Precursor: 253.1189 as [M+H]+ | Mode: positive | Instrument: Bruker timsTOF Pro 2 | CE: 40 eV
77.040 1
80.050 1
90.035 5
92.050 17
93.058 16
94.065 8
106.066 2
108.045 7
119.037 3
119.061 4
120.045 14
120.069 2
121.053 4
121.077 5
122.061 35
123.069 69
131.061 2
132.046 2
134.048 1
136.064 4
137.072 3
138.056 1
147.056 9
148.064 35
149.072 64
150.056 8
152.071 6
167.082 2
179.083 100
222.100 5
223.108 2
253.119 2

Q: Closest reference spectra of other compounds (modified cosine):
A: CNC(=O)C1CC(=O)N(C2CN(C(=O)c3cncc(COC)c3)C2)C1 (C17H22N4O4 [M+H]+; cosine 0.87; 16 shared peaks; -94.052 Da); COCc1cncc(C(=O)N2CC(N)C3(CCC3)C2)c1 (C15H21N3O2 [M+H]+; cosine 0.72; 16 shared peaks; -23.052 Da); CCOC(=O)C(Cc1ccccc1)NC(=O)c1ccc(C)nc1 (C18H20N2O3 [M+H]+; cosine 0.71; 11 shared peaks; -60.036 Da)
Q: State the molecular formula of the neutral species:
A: C12H16N2O4
Q: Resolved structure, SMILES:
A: COCc1cncc(C(=O)NCC(C)C(=O)O)c1
